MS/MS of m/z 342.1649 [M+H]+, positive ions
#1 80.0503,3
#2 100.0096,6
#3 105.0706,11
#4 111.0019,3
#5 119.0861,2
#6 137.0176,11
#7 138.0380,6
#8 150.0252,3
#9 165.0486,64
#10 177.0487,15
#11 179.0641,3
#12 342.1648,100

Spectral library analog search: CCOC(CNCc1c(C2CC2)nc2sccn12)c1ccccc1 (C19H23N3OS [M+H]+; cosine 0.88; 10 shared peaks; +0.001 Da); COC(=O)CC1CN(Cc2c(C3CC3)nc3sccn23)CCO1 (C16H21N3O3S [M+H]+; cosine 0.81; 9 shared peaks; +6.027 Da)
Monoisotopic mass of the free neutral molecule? 341.1562
Candidate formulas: C9H24FN9S2 (-1.1 ppm), C19H23N3OS (+4.2 ppm), C13H23ClF3N5 (-5.2 ppm), C21H24ClNO (+8.7 ppm), C11H22ClF2N7O (+9.9 ppm); 43 CHNOPSFCl formulas within 10 ppm
Formula: C19H23N3OS
In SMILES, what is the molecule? c1cc(C)ccc1CC(CO)NCc1c(C2CC2)nc2sccn12
Chemical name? 2-[({6-cyclopropylimidazo[2,1-b][1,3]thiazol-5-yl}methyl)amino]-3-(4-methylphenyl)propan-1-ol
Instrument: Bruker timsTOF Pro 2
Energy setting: stepped 20/40/60 eV
